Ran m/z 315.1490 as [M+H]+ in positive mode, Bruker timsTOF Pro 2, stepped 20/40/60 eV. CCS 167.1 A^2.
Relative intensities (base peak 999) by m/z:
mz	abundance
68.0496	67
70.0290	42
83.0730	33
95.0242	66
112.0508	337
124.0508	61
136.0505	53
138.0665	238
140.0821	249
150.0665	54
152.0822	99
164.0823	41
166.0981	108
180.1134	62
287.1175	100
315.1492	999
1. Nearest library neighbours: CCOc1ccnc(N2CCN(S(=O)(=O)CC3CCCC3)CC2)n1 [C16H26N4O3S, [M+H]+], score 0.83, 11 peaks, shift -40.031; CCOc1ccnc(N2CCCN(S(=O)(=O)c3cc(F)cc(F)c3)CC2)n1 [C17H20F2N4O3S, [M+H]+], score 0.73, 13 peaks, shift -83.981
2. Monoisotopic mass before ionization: 314.1413
3. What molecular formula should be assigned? C13H22N4O3S
4. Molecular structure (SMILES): O=S(=O)(CC)N1CCN(c2nccc(OCC)n2)C(C)C1
